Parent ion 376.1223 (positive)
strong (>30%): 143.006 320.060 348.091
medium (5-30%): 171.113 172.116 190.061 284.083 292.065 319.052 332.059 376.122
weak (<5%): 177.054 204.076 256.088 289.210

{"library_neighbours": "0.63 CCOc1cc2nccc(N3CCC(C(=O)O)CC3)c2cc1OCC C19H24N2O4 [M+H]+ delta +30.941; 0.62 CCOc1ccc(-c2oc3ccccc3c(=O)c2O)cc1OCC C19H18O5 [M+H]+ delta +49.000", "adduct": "[M+H]+", "neutral_mass": "375.1150", "candidate_formulas": "C19H19ClFN3O2 (+0.1 ppm), C12H27ClN3O4PS (+0.5 ppm), C13H20F3NO8 (+2.5 ppm); 53 CHNOPSFCl formulas within 5 ppm", "formula": "C19H19ClFN3O2", "fragments": "348.091 C17H16ClFN3O2+; 332.059 C16H12ClFN3O2+; 320.060 C15H12ClFN3O2+; 319.052 C15H11ClFN3O2+; 292.065 C14H12ClFN3O+; 284.083 C15H11FN3O2+; 143.006 C7H5ClF+", "groups": "benzene ring, pyrimidine, aryl fluoride, aryl chloride", "smiles": "CCOc1cc2ncnc(NCc3c(F)cccc3Cl)c2cc1OCC", "instrument": "Orbitrap ID-X", "collision_energy": "45% (normalized)"}
